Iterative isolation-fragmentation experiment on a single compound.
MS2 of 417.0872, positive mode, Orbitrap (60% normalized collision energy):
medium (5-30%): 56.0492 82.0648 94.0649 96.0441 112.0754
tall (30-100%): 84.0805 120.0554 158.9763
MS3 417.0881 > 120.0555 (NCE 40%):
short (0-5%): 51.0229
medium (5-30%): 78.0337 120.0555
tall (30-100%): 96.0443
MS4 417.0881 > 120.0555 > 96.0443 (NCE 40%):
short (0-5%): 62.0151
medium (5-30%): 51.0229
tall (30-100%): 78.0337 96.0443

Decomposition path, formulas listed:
C20H19Cl2N4O2+ -(C14H13Cl2NO2)-> C6H6N3+
What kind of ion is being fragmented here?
[M+H]+
Candidate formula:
C20H18Cl2N4O2
Write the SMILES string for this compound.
O=C(Cc1ccc(Cl)c(Cl)c1)N1CCC(c2nc(-c3ccccn3)no2)CC1
